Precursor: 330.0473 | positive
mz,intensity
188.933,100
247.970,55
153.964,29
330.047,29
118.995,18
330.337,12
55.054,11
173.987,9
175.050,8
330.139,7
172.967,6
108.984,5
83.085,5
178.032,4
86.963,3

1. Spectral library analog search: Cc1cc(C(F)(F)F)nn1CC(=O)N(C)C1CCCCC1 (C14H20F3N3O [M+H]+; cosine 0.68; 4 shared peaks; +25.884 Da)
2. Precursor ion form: [M+H]+
3. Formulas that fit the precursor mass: C15H17Cl2NOS (-2.3 ppm), C10H14ClF2N3O3S (-3.7 ppm), C6H16Cl2F2N5O2P (+4.1 ppm), C12H12ClN3O6 (-4.4 ppm); 46 CHNOPSFCl formulas within 5 ppm
4. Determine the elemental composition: C15H17Cl2NOS
5. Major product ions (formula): 247.970 C9H8Cl2NOS+; 188.933 C7H3Cl2S+; 173.987 C7H6Cl2N+; 153.964 C7H3ClS+; 118.995 C7H3S+; 108.984 C6H2Cl+; 83.085 C6H11+; 55.054 C4H7+
6. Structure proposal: O=C1CSC(c2cccc(Cl)c2Cl)N1C1CCCCC1
7. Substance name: 3-cyclohexyl-2-(2,3-dichlorophenyl)-1,3-thiazolidin-4-one
8. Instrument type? Orbitrap ID-X, MSn scans merged into one pseudo-MS2
9. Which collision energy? stepped or merged NCE 20/40/45/60
